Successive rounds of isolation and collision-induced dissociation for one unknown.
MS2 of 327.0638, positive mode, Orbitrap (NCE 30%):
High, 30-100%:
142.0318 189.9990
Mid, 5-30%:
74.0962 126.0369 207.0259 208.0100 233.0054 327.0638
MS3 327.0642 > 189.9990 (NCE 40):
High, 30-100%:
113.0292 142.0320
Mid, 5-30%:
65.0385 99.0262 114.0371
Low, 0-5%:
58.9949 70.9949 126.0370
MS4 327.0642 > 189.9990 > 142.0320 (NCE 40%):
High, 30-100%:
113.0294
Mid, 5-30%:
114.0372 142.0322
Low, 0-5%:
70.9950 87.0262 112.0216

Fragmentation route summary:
C11H17F2N2O3S2+ -(C5H9F2NO)-> C6H8NO2S2+ -(OS)-> C6H8NOS+
Anyone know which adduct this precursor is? [M+H]+
Composition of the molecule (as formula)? C11H16F2N2O3S2
What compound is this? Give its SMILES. Cc1ncsc1CCS(=O)(=O)NC(=O)C(C)C(C)(F)F
